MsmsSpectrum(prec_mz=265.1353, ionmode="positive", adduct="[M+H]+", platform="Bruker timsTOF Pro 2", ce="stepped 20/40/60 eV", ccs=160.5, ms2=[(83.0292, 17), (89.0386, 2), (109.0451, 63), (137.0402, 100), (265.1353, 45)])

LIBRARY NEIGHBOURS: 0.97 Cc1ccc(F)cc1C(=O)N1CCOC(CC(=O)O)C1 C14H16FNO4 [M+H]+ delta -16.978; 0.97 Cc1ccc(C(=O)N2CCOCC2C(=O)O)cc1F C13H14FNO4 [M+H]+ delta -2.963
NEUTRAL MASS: 264.1274
FORMULA: C14H17FN2O2
SMILES: C12CNCC1N(C(=O)c1ccc(F)c(C)c1)CCO2
NAME: (4aR,7aS)-4-(4-fluoro-3-methylbenzoyl)-octahydropyrrolo[3,4-b][1,4]oxazine
